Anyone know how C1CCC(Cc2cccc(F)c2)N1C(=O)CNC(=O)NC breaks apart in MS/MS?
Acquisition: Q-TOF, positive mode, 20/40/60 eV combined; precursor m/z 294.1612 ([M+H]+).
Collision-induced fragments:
# Mass Relative
70.0657 6
101.0356 2
109.0455 35
115.0542 2
135.0606 9
163.0916 16
180.1194 86
237.1399 100
238.1354 2
238.1492 3
263.1207 18
